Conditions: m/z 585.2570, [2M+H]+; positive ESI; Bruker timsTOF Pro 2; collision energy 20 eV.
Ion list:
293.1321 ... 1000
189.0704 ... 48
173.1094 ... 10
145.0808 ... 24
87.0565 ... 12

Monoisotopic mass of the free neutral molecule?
292.1245
Elemental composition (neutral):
C15H20N2O2S
Formula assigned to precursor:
C30H41N4O4S2+
Peak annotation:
293.1321 C15H21N2O2S+
Write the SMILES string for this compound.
CSC(C)C(=O)N1CCNC(=O)CC1c1ccccc1
